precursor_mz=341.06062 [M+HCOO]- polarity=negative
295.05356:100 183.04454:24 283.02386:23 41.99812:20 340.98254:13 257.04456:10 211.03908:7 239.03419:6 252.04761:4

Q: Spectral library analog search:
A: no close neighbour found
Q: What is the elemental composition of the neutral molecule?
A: C10H11F3N2O5
Q: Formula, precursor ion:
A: C11H12F3N2O7-
Q: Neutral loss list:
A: CH2O2 (formic acid from the adduct) to 295.05356
Q: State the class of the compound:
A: Pyrimidine 2-deoxyribonucleosides
Q: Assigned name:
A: Trifluridine
Q: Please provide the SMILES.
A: O=c1[nH]c(=O)n(C2CC(O)C(CO)O2)cc1C(F)(F)F
Q: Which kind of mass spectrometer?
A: Orbitrap ID-X
Q: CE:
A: stepped or merged NCE 15/20/60
